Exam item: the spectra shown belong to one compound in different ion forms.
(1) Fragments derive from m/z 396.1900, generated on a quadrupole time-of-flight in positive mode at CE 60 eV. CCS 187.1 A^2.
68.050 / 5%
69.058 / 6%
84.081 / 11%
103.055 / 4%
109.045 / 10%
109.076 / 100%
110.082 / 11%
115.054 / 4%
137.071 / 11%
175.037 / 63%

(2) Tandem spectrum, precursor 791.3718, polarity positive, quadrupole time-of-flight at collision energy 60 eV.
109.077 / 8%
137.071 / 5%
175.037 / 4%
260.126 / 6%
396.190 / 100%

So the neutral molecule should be 395.1827 from 396.1900 as [M+H]+; 395.1823 from 791.3718 as [2M+H]+.
1. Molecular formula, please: C20H24F3N3O2
2. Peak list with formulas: from the [M+H]+ precursor, 175.037 C8H6F3O+, 137.071 C7H9N2O+, 109.076 C6H9N2+, 84.081 C5H10N+, 69.058 C4H7N+
3. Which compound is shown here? 2-(3,5-dimethyl-1H-pyrazol-4-yl)-1-(2-methyl-2-{[4-(trifluoromethoxy)phenyl]methyl}pyrrolidin-1-yl)ethan-1-one
4. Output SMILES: Cc1n[nH]c(C)c1CC(=O)N1CCCC1(C)Cc1ccc(OC(F)(F)F)cc1
